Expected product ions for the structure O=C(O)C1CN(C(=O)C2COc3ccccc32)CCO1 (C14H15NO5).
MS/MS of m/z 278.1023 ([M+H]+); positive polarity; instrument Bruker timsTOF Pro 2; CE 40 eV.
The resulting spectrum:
84.0807 3 C5H10N+
86.0599 16 C4H8NO+
91.0545 100 C7H7+
119.0492 79 C8H7O+
132.0654 4 C5H10NO3+
CCS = 157.1
